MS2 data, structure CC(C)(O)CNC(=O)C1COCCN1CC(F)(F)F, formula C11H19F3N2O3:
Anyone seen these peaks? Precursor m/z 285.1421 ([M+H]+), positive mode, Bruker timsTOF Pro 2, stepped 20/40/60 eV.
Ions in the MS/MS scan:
92.032:0.04(C3H4F2N+) 100.077:0.06(C5H10NO+) 110.022:0.04(C3H3F3N+) 112.038:0.10(C3H5F3N+) 138.053:0.08(C5H7F3N+) 140.069:0.11(C5H9F3N+) 150.053:0.03(C6H7F3N+) 168.064:1.00(C6H9F3NO+) 267.132:0.15(C11H18F3N2O2+)
Collision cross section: 157.3
